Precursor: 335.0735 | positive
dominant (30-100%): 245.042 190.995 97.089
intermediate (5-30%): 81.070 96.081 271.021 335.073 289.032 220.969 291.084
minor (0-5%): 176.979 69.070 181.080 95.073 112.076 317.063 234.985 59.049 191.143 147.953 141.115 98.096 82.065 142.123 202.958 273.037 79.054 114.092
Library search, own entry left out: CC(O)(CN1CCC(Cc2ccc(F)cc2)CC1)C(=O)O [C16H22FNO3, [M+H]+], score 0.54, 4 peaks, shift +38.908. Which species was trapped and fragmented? [M+H]+. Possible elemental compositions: C12H18N2O5S2 (+1.5 ppm), C15H15ClN4OS (+2.1 ppm), C20H12ClFN2 (-3.2 ppm), C11H5F3N10 (+3.4 ppm), C10H15N4O7P (-4.8 ppm); 52 CHNOPSFCl formulas within 5 ppm. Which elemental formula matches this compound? C12H18N2O5S2. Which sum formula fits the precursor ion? C12H19N2O5S2+. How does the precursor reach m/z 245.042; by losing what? C3H6O3. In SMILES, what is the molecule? CCOCC1CCCN(S(=O)(=O)c2csnc2C(=O)O)C1. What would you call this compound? 4-{[3-(ethoxymethyl)piperidin-1-yl]sulfonyl}-1,2-thiazole-3-carboxylic acid. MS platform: Orbitrap ID-X. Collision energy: NCE 20.
